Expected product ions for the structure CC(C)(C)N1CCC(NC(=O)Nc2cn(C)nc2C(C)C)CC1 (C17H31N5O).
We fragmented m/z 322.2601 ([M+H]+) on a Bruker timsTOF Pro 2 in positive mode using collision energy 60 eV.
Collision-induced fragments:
ProductMz  Height
80.050     37
81.046     30
82.054     22
82.066     87
84.082     999
96.057     30
97.077     46
98.072     123
101.107    32
109.077    81
123.092    54
124.051    560
127.087    56
138.103    37
140.119    69
141.078    40
148.087    31
166.098    283
Collision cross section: 184.5
